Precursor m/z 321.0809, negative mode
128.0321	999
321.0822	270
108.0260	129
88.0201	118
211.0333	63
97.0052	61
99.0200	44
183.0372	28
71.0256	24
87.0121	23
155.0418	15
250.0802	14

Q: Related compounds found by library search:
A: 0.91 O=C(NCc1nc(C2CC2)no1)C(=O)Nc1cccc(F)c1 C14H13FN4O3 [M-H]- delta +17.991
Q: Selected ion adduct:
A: [M-H]-
Q: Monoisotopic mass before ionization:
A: 322.0877
Q: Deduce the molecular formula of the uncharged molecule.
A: C14H12F2N4O3
Q: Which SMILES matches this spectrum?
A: O=C(NCc1nc(C2CC2)no1)C(=O)Nc1cc(F)cc(F)c1
Q: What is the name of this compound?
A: N-[(3-cyclopropyl-1,2,4-oxadiazol-5-yl)methyl]-N'-(3,5-difluorophenyl)ethanediamide
Q: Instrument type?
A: Bruker timsTOF Pro 2
Q: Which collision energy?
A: 20/40/60 eV combined
Q: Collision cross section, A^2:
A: 178.5
